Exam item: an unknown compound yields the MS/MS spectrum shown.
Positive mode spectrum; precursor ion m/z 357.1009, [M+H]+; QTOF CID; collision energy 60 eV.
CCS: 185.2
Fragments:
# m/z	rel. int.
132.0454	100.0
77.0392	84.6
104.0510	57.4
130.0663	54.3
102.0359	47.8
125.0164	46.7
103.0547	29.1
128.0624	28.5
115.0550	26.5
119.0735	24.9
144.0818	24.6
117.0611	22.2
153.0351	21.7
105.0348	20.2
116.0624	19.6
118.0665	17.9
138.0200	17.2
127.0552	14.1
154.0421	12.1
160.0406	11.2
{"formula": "C19H17ClN2O3", "smiles": "O=C(Cc1noc2ccccc12)N1CCOC(c2cccc(Cl)c2)C1"}
